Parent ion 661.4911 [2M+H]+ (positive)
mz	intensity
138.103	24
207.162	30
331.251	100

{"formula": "C19H30N4O", "fragments": "331.251 C19H31N4O+, 207.162 C11H19N4+, 138.103 C7H12N3+", "groups": "amide; pyrrolidine", "smiles": "O=C(C1CCCCCC1)N1CCCC1c1nnc2n1CCCCC2", "instrument": "Bruker timsTOF Pro 2", "collision_energy": "60 eV", "ccs": "262.3"}
